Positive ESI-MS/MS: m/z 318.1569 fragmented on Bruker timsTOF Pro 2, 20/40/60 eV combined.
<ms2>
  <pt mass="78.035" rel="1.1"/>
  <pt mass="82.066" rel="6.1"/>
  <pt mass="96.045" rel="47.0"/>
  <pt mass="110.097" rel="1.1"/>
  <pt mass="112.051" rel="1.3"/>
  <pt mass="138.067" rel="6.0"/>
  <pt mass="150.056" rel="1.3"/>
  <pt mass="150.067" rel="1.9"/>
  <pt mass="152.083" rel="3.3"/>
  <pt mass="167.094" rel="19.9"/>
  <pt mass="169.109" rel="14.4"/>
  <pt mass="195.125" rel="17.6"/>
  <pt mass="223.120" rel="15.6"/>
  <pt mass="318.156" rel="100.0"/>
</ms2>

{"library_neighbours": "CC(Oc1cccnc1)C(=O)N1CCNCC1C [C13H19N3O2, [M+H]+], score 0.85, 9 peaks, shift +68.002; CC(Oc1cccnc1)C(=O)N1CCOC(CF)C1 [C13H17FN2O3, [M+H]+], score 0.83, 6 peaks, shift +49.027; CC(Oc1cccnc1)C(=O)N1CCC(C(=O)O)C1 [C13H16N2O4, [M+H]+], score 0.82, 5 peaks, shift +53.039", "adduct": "[M+H]+", "formula": "C15H19N5O3", "fragments": "195.125 C9H15N4O+, 167.094 C7H11N4O+, 96.045 C5H6NO+", "smiles": "CC(Oc1cccnc1)C(=O)N1CCC(c2nc(=O)[nH][nH]2)CC1"}
